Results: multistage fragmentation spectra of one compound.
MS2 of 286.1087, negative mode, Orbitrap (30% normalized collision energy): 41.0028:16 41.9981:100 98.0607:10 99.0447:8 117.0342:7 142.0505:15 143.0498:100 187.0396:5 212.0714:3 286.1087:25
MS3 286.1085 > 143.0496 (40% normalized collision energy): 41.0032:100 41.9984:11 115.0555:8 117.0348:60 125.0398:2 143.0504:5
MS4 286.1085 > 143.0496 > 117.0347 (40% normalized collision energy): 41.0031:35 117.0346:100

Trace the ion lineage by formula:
C16H16NO4- -(C6H9NO3)-> C10H7O- -(C2H2)-> C8H5O-
1. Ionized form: [M-H]-
2. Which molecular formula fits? C16H17NO4
3. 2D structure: O=C(O)CCCCNC(=O)c1occc1-c1ccccc1
